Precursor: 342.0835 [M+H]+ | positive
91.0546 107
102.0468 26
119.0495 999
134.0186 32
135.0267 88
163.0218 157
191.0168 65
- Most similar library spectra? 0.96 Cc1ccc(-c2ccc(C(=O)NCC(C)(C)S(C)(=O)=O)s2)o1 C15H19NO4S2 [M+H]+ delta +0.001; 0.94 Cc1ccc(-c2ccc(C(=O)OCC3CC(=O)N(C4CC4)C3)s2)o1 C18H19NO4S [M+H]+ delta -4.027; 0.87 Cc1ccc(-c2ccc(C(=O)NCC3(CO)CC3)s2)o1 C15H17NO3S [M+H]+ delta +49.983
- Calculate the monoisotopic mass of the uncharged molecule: 341.0756
- Which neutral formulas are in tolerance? C7H19Cl2F2N7S (-1.6 ppm), C15H19NO4S2 (+2.0 ppm), C13H22ClFNO2PS (-5.6 ppm); 89 CHNOPSFCl formulas within 10 ppm
- Which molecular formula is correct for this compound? C15H19NO4S2
- The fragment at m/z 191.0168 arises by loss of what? C5H13NO2S
- Structure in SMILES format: CCS(=O)(=O)CC(C)NC(=O)c1ccc(-c2ccc(C)o2)s1
- Instrument: Bruker timsTOF Pro 2
- Energy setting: 60 eV
- Collision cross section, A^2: 179.3
